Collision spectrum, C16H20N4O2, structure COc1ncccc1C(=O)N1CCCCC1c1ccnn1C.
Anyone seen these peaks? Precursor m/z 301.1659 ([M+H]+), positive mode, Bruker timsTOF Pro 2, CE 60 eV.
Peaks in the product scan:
[
  (78.034, 97)
  (80.050, 27)
  (83.061, 15)
  (93.021, 2)
  (106.029, 16)
  (108.045, 22)
  (122.024, 2)
  (136.040, 100)
]
